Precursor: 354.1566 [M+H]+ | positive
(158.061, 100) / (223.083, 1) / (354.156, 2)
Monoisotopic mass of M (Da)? 353.1488. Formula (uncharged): C18H19N5O3. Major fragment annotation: 158.061 C10H8NO+. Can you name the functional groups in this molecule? amide, benzene ring, indole, pyrrolidine. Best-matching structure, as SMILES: Cn1c(C(=O)N2CC3COCC3(c3nnc(N)o3)C2)cc2ccccc21. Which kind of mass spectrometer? Bruker timsTOF Pro 2. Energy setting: 20 eV. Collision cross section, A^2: 250.4.
